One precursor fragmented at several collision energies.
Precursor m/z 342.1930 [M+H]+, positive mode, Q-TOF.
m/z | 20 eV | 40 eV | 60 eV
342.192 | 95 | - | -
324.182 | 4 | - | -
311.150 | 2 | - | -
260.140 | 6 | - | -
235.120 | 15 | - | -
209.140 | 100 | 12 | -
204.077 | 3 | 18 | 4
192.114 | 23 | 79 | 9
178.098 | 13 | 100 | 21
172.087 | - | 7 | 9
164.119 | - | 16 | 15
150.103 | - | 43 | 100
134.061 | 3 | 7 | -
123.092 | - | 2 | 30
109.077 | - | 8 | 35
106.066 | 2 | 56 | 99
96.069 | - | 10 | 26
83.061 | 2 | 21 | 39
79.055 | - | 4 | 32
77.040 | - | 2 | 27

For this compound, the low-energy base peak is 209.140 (C10H17N4O+) and the high-energy base peak is 150.103 (C8H12N3+).
Base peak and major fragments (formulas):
235.120 C11H15N4O2+; 209.140 C10H17N4O+; 204.077 C10H10N3O2+; 192.114 C10H14N3O+; 178.098 C9H12N3O+; 164.119 C9H14N3+; 150.103 C8H12N3+; 123.092 C7H11N2+
Which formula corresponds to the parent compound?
C18H23N5O2
Can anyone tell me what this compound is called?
3-cyclopropyl-N-[(2R,3R)-1-methyl-2-(1-methyl-1H-imidazol-2-yl)-6-oxopiperidin-3-yl]-1H-pyrrole-2-carboxamide
Identify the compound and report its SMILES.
CN1C(=O)CCC(NC(=O)c2[nH]ccc2C2CC2)C1c1nccn1C
